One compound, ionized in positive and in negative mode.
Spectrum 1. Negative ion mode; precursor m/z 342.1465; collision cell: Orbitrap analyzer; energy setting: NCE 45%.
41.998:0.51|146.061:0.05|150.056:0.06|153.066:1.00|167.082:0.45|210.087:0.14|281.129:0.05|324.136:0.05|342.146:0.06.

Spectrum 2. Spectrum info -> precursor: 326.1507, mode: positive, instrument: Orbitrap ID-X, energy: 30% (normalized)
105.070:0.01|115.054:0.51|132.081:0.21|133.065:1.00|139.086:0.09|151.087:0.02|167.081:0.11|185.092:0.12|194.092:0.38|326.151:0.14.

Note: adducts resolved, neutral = 343.1538 from 342.1465 as [M-H]-; 343.1540 from 326.1507 as [M+H-H2O]+.
Formula: C18H21N3O4
Fragments: from the [M+H-H2O]+ precursor, 194.092 C9H12N3O2+, 167.081 C8H11N2O2+, 133.065 C9H9O+, 132.081 C9H10N+, 115.054 C9H7+
Smiles: O=C(CN1C(=O)NC2(CCCC2)C1=O)NC1c2ccccc2CC1O
